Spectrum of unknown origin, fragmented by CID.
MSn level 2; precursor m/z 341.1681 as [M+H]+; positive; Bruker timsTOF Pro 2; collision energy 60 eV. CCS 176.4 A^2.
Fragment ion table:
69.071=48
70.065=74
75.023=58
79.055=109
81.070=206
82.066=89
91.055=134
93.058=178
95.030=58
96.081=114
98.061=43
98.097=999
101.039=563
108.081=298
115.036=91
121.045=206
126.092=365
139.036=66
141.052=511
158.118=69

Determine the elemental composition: C17H22F2N2O3. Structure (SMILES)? C(C)(NC(=O)N1CCC(C(=O)OC)C(C)C1)c1cccc(F)c1F.
